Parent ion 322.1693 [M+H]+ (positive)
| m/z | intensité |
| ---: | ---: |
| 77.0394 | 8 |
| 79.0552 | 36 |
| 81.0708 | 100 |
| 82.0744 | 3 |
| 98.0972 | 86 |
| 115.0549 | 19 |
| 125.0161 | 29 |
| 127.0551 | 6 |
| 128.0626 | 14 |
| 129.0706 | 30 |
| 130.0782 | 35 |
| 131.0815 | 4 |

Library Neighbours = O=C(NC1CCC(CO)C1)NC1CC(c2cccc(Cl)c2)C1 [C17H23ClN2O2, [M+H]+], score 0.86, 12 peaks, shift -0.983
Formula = C17H24ClN3O
Fragments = 130.0782 C10H10+; 129.0706 C10H9+; 98.0972 C6H12N+; 81.0708 C6H9+; 79.0552 C6H7+
Diagnostic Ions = 125.0161 = chlorobenzyl; 77.0394 = phenyl
Name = 1-[(1RS,2RS)-2-aminocyclohexyl]-3-[(1r,3r)-3-(4-chlorophenyl)cyclobutyl]urea
Smiles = c1cc(Cl)ccc1C1CC(NC(=O)NC2CCCCC2N)C1
Instrument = Bruker timsTOF Pro 2
Collision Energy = 60 eV
